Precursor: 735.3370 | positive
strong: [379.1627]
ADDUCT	[2M+Na]+
FORMULA	C20H24N2O4
FRAGMENTS	379.1627 C20H24N2NaO4+
INSTRUMENT	Bruker timsTOF Pro 2
COLLISION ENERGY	20 eV
CCS	246.6
